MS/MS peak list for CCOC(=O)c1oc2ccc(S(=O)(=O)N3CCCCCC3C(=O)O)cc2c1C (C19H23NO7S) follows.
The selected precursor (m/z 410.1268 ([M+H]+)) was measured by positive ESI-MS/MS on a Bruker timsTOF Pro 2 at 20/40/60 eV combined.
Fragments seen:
**LARGE (>30%)** 364.1236 [C18H22NO5S+],231.0778
**MEDIUM (5-30%)** 267.0336 [C12H11O5S+],175.0399 [C10H7O3+],174.0319,98.0971 [C6H12N+]
**SMALL (<5%)** 147.0450 [C9H7O2+]
CCS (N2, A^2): 197.3
